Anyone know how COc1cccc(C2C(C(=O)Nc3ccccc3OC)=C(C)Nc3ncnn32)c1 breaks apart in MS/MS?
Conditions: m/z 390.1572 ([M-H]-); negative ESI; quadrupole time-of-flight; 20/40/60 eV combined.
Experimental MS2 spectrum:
dominant (over 30%): 133.0519 [C6H5N4-] 241.1096 [C13H13N4O-] 268.0971 390.1578 [C21H20N5O3-] | intermediate (5 to 30%): 211.0626 225.0786 [C12H9N4O-] 226.0857 251.0578 [C13H7N4O2-] 253.0730 [C13H9N4O2-] 267.0892 [C14H11N4O2-] 282.1004 [C14H12N5O2-] | minor (up to 5%): 91.0301 92.0267 97.0515 [C3H5N4-] 107.0366 252.0654
